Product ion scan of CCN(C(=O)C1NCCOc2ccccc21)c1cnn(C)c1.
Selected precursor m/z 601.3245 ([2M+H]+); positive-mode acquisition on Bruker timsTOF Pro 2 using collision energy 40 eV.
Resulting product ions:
m/z 148.077, 100% = C9H10NO+ | 154.096, 8% = C7H12N3O+ | 217.135, 4% | 258.126, 23% = C14H16N3O2+ | 301.164, 44% = C16H21N4O2+.
CCS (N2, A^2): 238.9
